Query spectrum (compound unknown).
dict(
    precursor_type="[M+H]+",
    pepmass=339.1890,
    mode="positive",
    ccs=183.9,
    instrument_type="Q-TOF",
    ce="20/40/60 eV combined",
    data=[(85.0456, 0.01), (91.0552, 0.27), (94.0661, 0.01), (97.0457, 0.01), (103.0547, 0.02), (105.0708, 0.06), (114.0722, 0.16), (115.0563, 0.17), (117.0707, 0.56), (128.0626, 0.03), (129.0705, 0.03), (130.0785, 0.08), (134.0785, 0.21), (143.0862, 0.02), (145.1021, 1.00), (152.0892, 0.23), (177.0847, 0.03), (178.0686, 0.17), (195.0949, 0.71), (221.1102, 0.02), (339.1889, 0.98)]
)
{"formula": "C18H24F2N2O2", "smiles": "CC(NC(=O)N1CCC(O)(C(F)F)CC1)c1cccc(C2CC2)c1"}
